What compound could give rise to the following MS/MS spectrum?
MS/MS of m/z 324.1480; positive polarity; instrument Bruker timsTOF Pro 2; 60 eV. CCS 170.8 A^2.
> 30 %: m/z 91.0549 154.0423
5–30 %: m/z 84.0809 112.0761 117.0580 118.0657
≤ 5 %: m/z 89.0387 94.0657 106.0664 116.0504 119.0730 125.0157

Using [M+H]+, the arithmetic 324.1480 - 1.0073 gives 323.1407 Da for M.
36 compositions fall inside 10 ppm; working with C16H22ClN3O2 (+2.1 ppm; RDBE 7).
Formulas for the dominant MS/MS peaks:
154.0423 C8H9ClN+, loss of C8H14N2O2
118.0657 C8H8N+, loss of C8H15ClN2O2
117.0580 C8H7N+, loss of C8H16ClN2O2
112.0761 C6H10NO+, loss of C10H13ClN2O
91.0549 C7H7+, loss of C9H16ClN3O2
Output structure c1ccc(C)c(NCC(=O)N2CCC(C(=O)NC)CC2)c1Cl, formula C16H22ClN3O2.
